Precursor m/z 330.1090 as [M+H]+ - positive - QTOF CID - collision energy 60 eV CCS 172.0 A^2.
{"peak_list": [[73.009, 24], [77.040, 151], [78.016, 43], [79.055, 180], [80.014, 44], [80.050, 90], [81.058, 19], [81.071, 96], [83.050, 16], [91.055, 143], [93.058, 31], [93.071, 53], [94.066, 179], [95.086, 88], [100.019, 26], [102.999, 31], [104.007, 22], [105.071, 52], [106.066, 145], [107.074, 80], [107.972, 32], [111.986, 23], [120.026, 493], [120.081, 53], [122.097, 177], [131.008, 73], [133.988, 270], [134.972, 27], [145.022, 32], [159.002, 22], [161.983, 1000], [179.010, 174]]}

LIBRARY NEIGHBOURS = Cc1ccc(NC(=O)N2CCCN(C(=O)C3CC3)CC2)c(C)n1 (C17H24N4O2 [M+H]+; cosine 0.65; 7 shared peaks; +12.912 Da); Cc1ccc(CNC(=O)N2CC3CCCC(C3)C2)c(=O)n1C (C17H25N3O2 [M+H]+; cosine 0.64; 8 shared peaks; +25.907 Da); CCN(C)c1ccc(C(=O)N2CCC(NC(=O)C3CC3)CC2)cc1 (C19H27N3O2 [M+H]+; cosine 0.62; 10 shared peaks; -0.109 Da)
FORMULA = C14H17F2N3O2S
SMILES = N#CC1(CCCSc2nc(O)cc(C(F)F)n2)CCOCC1
